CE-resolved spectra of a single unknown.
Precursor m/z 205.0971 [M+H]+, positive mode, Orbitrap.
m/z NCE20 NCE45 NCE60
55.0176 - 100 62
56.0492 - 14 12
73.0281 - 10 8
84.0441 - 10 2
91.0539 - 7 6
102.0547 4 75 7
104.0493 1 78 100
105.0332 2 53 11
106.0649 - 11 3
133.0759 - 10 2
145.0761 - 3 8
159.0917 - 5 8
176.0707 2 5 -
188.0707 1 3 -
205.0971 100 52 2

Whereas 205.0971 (C11H13N2O2+) is the most intense fragment under gentle conditions, 104.0493 (C7H6N+) prevails under harsh ones.
Key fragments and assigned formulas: 106.0649 C7H8N+; 104.0493 C7H6N+; 102.0547 C4H8NO2+; 73.0281 C3H5O2+; 56.0492 C3H6N+; 55.0176 C3H3O+
Molecular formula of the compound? C11H12N2O2
Top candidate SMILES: O=C(O)C1CN=C(c2ccccc2)NC1
